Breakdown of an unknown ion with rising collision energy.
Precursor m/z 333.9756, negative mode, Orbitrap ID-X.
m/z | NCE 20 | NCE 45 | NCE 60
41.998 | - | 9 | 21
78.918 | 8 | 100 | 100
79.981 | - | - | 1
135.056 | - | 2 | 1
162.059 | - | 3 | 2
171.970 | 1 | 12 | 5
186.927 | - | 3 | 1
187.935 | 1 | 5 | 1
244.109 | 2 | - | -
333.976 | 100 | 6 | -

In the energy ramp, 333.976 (C11H13BrNO4S-) starts as the base peak and 78.918 (Br-) ends as it.
- Which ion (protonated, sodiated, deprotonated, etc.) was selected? [M-H]-
- Fragment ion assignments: 171.970 C5H2NO4S-; 78.918 Br-; 41.998 CNO-
- Formula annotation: C11H14BrNO4S
- Inferred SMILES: O=C(NS(=O)(=O)C1CCCCC1)c1coc(Br)c1
